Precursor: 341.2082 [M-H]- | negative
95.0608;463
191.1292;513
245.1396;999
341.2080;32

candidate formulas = C20H35ClS (+2.0 ppm), C18H34N2S2 (-2.5 ppm), C18H26N6O (-3.9 ppm); 15 CHNOPSFCl formulas within 5 ppm
formula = C18H26N6O
fragments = 245.1396 C13H17N4O-; 191.1292 C10H15N4-; 95.0608 C5H7N2-
smiles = Cc1cc(C)n(CCC(=O)N2CCCC(c3n[nH]c(C4CC4)n3)C2)n1
name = 1-[3-(5-CYCLOPROPYL-4H-1,2,4-TRIAZOL-3-YL)PIPERIDIN-1-YL]-3-(3,5-DIMETHYL-1H-PYRAZOL-1-YL)PROPAN-1-ONE
instrument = Orbitrap ID-X
collision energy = NCE 30
